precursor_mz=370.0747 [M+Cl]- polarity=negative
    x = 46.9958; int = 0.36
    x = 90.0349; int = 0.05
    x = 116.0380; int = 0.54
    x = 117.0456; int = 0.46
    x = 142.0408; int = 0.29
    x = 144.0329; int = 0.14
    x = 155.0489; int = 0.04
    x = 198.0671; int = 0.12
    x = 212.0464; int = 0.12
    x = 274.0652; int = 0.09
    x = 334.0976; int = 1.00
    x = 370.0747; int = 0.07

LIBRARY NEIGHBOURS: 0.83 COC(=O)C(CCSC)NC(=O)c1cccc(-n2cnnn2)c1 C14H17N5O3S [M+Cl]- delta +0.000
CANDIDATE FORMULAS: C14H17N5O3S (+0.3 ppm), C10H20ClF2N3O5 (-2.0 ppm), C17H13F4N3 (+2.2 ppm), C12H24Cl2FNO4 (-4.0 ppm); 37 CHNOPSFCl formulas within 5 ppm
FORMULA: C14H17N5O3S
FRAGMENTS: 334.0976 C14H16N5O3S-; 90.0349 C6H4N-; 46.9958 CH3S-
NEUTRAL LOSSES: ClH (hydrogen chloride) to 334.0976
RDBE: 9
SMILES: COC(=O)C(CCSC)NC(=O)c1ccc(-n2cnnn2)cc1
INSTRUMENT: Orbitrap ID-X, MSn scans merged into one pseudo-MS2
COLLISION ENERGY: stepped or merged NCE 15/20/40/60
